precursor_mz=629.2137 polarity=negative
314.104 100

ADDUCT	[2M-H]-
FORMULA	C17H17NO5
PRECURSOR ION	C34H33N2O10-
FRAGMENTS	314.104 C17H16NO5-
INSTRUMENT	Bruker timsTOF Pro 2
COLLISION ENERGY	20 eV
CCS	243.0
